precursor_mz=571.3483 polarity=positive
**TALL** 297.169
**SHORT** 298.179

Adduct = [2M+Na]+
Neutral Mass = 274.1794
Formula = C15H22N4O
Precursor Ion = C30H44N8NaO2+
Fragments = 297.169 C15H22N4NaO+
Instrument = Bruker timsTOF Pro 2
Collision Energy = 20 eV
Ccs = 241.4
